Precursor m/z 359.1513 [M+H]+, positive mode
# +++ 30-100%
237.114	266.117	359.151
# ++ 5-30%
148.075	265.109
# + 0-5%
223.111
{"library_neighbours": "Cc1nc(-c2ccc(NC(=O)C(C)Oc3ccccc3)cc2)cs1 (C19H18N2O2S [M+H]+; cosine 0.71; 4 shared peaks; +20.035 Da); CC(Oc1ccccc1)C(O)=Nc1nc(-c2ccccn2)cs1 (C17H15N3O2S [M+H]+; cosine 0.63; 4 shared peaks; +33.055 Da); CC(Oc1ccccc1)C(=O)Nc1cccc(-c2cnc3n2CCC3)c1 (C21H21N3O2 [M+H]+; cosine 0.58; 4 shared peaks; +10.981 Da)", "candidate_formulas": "C10H20F6N4O3 (+0.2 ppm), C12H27ClN4O4S (-0.4 ppm), C21H18N4O2 (+2.9 ppm), C16H24FN2O4P (-4.9 ppm), C16H26F4S2 (+7.9 ppm); 77 CHNOPSFCl formulas within 10 ppm", "formula": "C21H18N4O2", "precursor_ion": "C21H19N4O2+", "fragments": "265.109 C15H13N4O+, 237.114 C14H13N4+", "smiles": "Cc1n[nH]c2ncc(NC(=O)C(Oc3ccccc3)c3ccccc3)cc12", "name": "N-{3-methyl-1H-pyrazolo[3,4-b]pyridin-5-yl}-2-phenoxy-2-phenylacetamide", "instrument": "Bruker timsTOF Pro 2", "collision_energy": "20 eV"}
